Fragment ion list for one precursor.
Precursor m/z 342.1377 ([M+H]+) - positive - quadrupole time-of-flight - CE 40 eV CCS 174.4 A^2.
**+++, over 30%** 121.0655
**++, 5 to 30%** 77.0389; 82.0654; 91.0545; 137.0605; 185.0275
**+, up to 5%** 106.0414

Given [M+H]+, one obtains M = 342.1377 - 1.0073 = 341.1304 Da.
Mass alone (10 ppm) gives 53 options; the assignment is C16H23NO5S, error +2.1 ppm, RDBE 6.
The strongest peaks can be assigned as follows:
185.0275 C8H9O3S+, loss of C8H15NO2
137.0605 C8H9O2+, loss of C8H15NO3S
121.0655 C8H9O+, loss of C8H15NO4S
91.0545 C7H7+, loss of C9H17NO5S
82.0654 C5H8N+, loss of C11H16O5S
77.0389 C6H5+, loss of C10H19NO5S; phenyl
Parts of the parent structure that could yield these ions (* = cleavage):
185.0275 *S(=O)(=O)c1ccc(C)cc1OC
121.0655 *c1ccc(C)cc1OC
91.0545 *c1ccc(C)cc1*
82.0654 *C1CCN(*)CC1
Everything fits ethyl 1-(2-methoxy-4-methylbenzenesulfonyl)piperidine-4-carboxylate, C16H23NO5S, SMILES CCOC(=O)C1CCN(S(=O)(=O)c2ccc(C)cc2OC)CC1.
